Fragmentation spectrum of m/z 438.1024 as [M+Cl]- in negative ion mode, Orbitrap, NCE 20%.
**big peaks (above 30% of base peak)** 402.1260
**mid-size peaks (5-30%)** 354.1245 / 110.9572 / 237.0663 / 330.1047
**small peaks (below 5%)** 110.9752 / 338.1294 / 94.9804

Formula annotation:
C23H18FN3O3
Interpreted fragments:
402.1260 C23H17FN3O3-; 354.1245 C22H16N3O2-
Neutral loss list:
ClH (hydrogen chloride) to 402.1260
Deduced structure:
c1cccc(-c2noc(-c3ccc(NC(=O)C(C)Oc4ccccc4F)cc3)n2)c1
